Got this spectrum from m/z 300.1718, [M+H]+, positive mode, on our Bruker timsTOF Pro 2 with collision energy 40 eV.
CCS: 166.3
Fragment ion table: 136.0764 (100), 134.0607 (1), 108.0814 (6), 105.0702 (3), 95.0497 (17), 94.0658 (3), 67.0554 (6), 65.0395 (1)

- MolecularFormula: C17H21N3O2
- Proposed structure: Cc1nc2c(o1)CCCC2NCc1ccc(CC(N)=O)cc1
